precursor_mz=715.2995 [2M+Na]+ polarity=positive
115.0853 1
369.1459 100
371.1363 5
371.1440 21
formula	C18H23ClN4O
smiles	Cc1nn(C)c(C)c1NC(=O)N1CCC(c2cccc(Cl)c2)CC1
instrument	Bruker timsTOF Pro 2
collision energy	40 eV
ccs	269.4
